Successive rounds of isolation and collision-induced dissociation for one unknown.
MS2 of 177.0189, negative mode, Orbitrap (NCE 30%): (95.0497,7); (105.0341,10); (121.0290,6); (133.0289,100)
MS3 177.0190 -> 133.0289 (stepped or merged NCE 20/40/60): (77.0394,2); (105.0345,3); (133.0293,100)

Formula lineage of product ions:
C9H5O4- -(CO2)-> C8H5O2-
Question: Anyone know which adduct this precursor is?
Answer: [M-H]-
Question: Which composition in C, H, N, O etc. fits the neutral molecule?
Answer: C9H6O4
Question: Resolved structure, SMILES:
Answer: O=C(O)c1cc(O)c2ccoc2c1
